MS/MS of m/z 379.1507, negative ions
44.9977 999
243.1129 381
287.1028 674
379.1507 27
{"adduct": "[M+HCOO]-", "candidate_formulas": "C17H22N2O5 (-1.1 ppm), C10H22N8O3S (-3.2 ppm), C10H19FN8O4 (+3.5 ppm); 25 CHNOPSFCl formulas within 5 ppm", "formula": "C17H22N2O5", "smiles": "O(CC)C(=O)CCC(=O)NCC1CN(c2ccc(C)cc2)C(=O)O1", "instrument": "Orbitrap ID-X", "collision_energy": "NCE 15%"}
